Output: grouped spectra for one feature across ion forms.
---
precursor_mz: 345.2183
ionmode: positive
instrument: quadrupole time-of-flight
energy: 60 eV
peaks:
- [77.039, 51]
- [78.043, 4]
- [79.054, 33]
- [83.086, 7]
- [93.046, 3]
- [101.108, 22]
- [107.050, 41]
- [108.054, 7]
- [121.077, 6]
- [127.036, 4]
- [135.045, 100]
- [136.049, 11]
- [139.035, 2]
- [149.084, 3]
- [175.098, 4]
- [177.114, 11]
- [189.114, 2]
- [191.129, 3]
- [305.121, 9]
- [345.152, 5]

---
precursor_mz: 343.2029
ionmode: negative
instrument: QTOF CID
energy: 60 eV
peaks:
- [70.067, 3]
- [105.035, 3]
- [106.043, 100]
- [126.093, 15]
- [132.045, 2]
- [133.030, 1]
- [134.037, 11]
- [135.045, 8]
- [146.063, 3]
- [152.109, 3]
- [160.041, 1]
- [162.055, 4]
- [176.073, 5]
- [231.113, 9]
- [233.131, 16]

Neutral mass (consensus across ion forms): 344.2110 from 345.2183 as [M+H]+; 344.2102 from 343.2029 as [M-H]-
Deduce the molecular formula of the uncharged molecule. C20H28N2O3. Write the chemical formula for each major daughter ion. from the [M-H]- precursor, 233.131 C13H17N2O2-, 135.045 C8H7O2-, 134.037 C8H6O2-, 126.093 C7H12NO-, 106.043 C7H6O-. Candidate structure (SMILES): Cc1cc(C(=O)N2CCCN(C(=O)CC3CCCC3)CC2)ccc1O.
